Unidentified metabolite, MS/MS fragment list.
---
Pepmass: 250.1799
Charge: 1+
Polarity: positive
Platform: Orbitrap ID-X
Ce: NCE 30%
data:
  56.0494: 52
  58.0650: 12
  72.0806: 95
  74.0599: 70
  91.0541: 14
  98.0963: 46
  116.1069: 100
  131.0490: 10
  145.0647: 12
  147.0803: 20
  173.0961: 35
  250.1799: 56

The [M+H]+ assignment implies a neutral mass of 250.1799 - 1.0073 = 249.1726 Da.
Even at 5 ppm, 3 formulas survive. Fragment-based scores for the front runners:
C15H23NO2 -1.0 ppm, 88%
C10H24ClN5 +2.4 ppm, 52%
C8H23N7S -3.8 ppm, 44%
Evidence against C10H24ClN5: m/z 116.1069 is matched only by C6H14NO+ from C15H23NO2.
Formula C15H23NO2 matches the most product ion signal (-1.0 ppm, 5 rings plus double bonds).
Annotated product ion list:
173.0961 C12H13O+, loss of C3H11NO
147.0803 C10H11O+, loss of C5H13NO
145.0647 C10H9O+, loss of C5H15NO
116.1069 C6H14NO+, loss of C9H10O
98.0963 C6H12N+, loss of C9H12O2
91.0541 C7H7+, loss of C8H17NO2; benzyl/tropylium
74.0599 C3H8NO+, loss of C12H16O
72.0806 C4H10N+, loss of C11H14O2
56.0494 C3H6N+, loss of C12H18O2
Our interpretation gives Alprenolol (C15H23NO2): C=CCc1ccccc1OCC(O)CNC(C)C
Assign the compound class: Phenol ethers
